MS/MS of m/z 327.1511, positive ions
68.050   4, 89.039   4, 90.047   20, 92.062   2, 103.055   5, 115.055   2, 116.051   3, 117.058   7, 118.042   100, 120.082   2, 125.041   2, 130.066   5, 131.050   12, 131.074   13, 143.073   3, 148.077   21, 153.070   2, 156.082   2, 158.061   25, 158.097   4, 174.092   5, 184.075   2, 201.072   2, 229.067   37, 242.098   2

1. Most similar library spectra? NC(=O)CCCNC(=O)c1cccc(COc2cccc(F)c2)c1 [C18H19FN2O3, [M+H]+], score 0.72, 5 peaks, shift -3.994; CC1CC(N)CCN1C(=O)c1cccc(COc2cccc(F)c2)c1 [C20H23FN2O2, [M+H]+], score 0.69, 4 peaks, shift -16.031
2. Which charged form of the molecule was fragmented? [M+H]+
3. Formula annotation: C19H19FN2O2
4. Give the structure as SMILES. N#CCC(C)N(C)C(=O)c1cccc(COc2cccc(F)c2)c1
5. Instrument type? Bruker timsTOF Pro 2
6. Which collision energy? 40 eV
7. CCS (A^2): 176.7
